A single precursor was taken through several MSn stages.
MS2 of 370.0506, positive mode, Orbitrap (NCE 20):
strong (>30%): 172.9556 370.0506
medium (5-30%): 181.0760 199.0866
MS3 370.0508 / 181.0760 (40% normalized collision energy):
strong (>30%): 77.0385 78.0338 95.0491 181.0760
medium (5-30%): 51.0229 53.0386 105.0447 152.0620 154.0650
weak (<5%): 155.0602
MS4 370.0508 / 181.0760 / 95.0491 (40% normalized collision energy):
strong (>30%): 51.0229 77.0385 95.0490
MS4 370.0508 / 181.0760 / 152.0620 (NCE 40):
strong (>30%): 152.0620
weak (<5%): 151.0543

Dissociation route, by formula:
C19H14Cl2N3O+, minus C7H5Cl2NO gives C12H9N2+, minus HN2 gives C12H8+
Question: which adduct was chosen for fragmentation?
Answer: [M+H]+
Question: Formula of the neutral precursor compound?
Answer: C19H13Cl2N3O
Question: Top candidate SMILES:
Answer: O=C(NN=C(c1ccccc1)c1cccnc1)c1ccc(Cl)cc1Cl
